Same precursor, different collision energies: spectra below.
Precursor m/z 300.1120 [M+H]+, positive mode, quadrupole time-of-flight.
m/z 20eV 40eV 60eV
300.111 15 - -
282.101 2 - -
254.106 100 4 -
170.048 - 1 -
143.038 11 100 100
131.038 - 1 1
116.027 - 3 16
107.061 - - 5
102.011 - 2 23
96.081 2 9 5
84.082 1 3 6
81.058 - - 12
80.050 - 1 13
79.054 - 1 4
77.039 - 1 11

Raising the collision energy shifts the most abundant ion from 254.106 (C12H17ClN3O+) to 143.038 (C6H8ClN2+).
formula: C13H18ClN3O3
smiles: Cc1nn(CC(=O)NC2(C(=O)O)CCCC2)c(C)c1Cl
name: 1-[2-(4-chloro-3,5-dimethyl-1H-pyrazol-1-yl)acetamido]cyclopentane-1-carboxylic acid
